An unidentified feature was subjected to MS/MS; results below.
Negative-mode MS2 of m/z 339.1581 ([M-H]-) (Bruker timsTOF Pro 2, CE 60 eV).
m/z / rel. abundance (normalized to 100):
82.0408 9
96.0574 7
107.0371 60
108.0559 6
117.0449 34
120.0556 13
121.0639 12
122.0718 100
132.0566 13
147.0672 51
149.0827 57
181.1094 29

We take [M-H]-, so the intact neutral weighs 339.1581 + 1.0073 = 340.1654 Da.
Within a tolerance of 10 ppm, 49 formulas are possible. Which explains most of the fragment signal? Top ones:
C14H21FN6O3 -1.6 ppm, 100%
C17H20N6O2 +1.8 ppm, 100%
C12H21ClN10 +4.3 ppm, 100%
C16H24N2O6 +5.7 ppm, 100%
Fragment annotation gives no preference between C17H20N6O2 and C12H21ClN10; C17H20N6O2 is the formula (+1.8 ppm, RDBE 11).
So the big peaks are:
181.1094 C8H13N4O-, loss of C9H6N2O
149.0827 C7H9N4-, loss of C10H10N2O2
147.0672 C7H7N4-, loss of C10H12N2O2
132.0566 C7H6N3-, loss of C10H13N3O2
122.0718 C6H8N3-, loss of C11H11N3O2
117.0449 C7H5N2-, loss of C10H14N4O2
107.0371 C4H3N4-, loss of C13H16N2O2
Substructure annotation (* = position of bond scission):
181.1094 *N1CC(OC)CC1c1nc(C)n[nH]1
149.0827 *C1CC(c2nc(C)n[nH]2)N(*)C1
147.0672 *C1CC(c2nc(C)n[nH]2)N(*)C1
117.0449 *n1ncc2ccccc21
Identified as 2-(1H-indazol-1-yl)-1-[(2S,4R)-4-methoxy-2-(3-methyl-1H-1,2,4-triazol-5-yl)pyrrolidin-1-yl]ethan-1-one (C17H20N6O2); SMILES: N1(C(=O)Cn2ncc3ccccc32)CC(OC)CC1c1nc(C)n[nH]1
